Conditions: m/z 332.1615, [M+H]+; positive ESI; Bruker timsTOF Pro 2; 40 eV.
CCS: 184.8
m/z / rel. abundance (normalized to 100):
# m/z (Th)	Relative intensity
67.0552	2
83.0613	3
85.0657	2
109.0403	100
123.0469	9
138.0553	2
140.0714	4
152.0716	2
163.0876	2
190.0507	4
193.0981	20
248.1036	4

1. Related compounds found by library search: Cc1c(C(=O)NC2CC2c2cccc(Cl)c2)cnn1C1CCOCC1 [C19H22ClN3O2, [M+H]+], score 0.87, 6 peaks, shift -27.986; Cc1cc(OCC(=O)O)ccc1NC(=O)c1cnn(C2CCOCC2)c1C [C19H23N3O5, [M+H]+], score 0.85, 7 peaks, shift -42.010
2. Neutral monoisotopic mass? 331.1532
3. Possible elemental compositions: C17H21N3O4 (+3.1 ppm), C15H18FN7O (-4.4 ppm), C14H23ClFN5O (-9.9 ppm); 44 CHNOPSFCl formulas within 10 ppm
4. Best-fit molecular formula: C17H21N3O4
5. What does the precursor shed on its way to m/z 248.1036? C5H8O
6. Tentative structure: COc1ccc(O)c(NC(=O)c2cnn(C3CCOCC3)c2C)c1
